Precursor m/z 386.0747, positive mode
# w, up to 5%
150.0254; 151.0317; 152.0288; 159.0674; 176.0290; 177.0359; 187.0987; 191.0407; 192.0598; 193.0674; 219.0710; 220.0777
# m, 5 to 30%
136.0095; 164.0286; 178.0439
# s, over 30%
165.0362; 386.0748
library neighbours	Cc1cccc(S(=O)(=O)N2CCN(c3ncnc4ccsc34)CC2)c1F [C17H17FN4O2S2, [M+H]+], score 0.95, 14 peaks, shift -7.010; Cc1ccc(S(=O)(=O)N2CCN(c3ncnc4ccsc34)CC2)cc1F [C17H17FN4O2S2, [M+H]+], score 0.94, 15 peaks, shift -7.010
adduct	[M+H]+
formula	C17H15N5O2S2
precursor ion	C17H16N5O2S2+
smiles	c1cc(C#N)cc(S(=O)(=O)N2CCN(c3ncnc4ccsc34)CC2)c1
name	3-[(4-{thieno[3,2-d]pyrimidin-4-yl}piperazin-1-yl)sulfonyl]benzonitrile
instrument	Bruker timsTOF Pro 2
collision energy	20/40/60 eV combined
ccs	184.1
